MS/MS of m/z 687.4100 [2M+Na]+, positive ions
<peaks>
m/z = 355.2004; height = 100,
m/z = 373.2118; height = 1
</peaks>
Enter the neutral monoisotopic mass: 332.2100. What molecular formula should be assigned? C19H28N2O3. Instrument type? Bruker timsTOF Pro 2. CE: 40 eV. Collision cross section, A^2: 279.1.
